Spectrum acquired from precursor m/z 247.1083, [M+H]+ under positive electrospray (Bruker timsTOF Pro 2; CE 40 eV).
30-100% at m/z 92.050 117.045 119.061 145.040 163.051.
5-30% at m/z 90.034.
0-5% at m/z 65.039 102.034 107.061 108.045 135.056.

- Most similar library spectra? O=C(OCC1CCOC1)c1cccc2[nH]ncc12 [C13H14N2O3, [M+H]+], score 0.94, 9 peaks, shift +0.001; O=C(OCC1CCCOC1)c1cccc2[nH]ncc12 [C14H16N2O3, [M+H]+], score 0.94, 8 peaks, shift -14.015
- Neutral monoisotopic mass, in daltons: 246.1004
- Candidate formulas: C10H15FN2O4 (-2.3 ppm), C13H14N2O3 (+2.4 ppm), C7H16F2N2O5 (-6.9 ppm), C8H14F4N2O2 (+7.7 ppm); 16 CHNOPSFCl formulas within 10 ppm
- Formula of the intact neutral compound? C13H14N2O3
- Assign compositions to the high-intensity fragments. 163.051 C8H7N2O2+, 119.061 C7H7N2+, 117.045 C7H5N2+
- In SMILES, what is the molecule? O=C(OCC1CCCO1)c1cccc2[nH]ncc12
